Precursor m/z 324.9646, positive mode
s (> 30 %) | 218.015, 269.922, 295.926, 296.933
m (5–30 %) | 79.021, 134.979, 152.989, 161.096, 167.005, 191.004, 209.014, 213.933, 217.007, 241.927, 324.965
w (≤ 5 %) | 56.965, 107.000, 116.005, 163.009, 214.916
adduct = [M+H]+
formula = C12H9BrN2O2S
smiles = c1(=O)[nH]cnc2sc3c(OCC)c(Br)ccc3c12
instrument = Orbitrap ID-X
collision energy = NCE 45%
